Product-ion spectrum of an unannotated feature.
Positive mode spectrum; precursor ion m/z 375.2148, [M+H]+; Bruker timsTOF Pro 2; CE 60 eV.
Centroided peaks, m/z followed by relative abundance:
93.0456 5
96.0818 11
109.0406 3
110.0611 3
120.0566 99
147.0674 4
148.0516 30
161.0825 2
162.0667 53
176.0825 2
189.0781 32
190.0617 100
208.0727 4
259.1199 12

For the [M+H]+ case the neutral comes to 375.2148 - 1.0073 = 374.2075 Da.
We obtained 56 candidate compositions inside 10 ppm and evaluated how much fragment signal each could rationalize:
C15H27FN6O4 -0.7 ppm, 85%
C18H26N6O3 +2.4 ppm, 100%
C16H28F2N6S +2.9 ppm, 91%
The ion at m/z 189.0781 discriminates the candidates: C18H26N6O3 gives C9H9N4O+, while C16H28F2N6S offers no subformula.
Assigned: C18H26N6O3; ppm error +2.4; rings + double bonds 9.
The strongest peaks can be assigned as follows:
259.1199 C13H15N4O2+, loss of C5H12N2O
190.0617 C9H8N3O2+, loss of C9H19N3O
189.0781 C9H9N4O+, loss of C9H18N2O2
162.0667 C8H8N3O+, loss of C10H19N3O2
148.0516 C7H6N3O+, loss of C11H21N3O2
120.0566 C6H6N3+, loss of C12H21N3O3
96.0818 C6H10N+, loss of C12H17N5O3
Q: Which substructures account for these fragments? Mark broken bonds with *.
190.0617 *C(=O)c1nc(-c2cnn(C)c2)oc1C
162.0667 *c1nc(-c2cnn(C)c2)oc1C
96.0818 *CN1CCC(*)CC1
The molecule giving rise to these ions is Cc1oc(-c2cnn(C)c2)nc1C(=O)NC1CCN(CC(=O)N(C)C)CC1 (C18H26N6O3).
